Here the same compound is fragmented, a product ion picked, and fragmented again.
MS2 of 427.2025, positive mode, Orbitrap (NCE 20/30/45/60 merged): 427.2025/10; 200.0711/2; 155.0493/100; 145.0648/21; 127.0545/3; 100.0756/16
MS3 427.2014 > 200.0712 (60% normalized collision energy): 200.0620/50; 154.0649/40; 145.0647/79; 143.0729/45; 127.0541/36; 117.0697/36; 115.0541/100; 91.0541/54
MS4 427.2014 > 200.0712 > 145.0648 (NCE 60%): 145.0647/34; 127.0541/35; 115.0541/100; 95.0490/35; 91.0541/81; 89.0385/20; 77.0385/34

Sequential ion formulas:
C27H27N2O3+ -(C15H17NO)-> C12H10NO2+ -(C2HNO)-> C10H9O+
Precursor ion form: [M+H]+. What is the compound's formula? C27H26N2O3. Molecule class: Organoheterocyclic compounds > Indoles and derivatives > Naphthoylindoles. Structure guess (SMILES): Cc1c(C(=O)c2cccc3ccccc23)c2cccc3c2n1C(CN1CCOCC1)CO3.
